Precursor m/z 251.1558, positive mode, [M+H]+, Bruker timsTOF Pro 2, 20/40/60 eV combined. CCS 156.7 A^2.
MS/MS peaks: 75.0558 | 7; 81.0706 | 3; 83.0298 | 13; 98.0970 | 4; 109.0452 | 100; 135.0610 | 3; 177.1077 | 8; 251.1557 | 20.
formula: C14H19FN2O
smiles: CNC(=O)NCC1(c2ccc(F)cc2)CCCC1
